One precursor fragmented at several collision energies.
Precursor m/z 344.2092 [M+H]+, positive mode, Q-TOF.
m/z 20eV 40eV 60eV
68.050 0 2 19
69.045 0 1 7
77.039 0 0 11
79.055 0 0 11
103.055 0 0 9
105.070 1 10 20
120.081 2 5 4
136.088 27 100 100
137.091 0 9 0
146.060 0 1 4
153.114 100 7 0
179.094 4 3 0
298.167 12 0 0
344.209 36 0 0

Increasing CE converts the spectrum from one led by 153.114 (C7H13N4+) to one led by 136.088 (C7H10N3+).
Exercise: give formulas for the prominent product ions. 298.167 C16H20N5O+; 153.114 C7H13N4+; 136.088 C7H10N3+; 105.070 C8H9+; 79.055 C6H7+; 77.039 C6H5+; 68.050 C4H6N+
State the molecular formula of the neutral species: C18H25N5O2
What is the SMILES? CCOCc1cccc(CNC(=O)NC2CCCn3nc(C)nc32)c1
Identify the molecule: 1-{[3-(ethoxymethyl)phenyl]methyl}-3-{2-methyl-5H,6H,7H,8H-[1,2,4]triazolo[1,5-a]pyridin-8-yl}urea
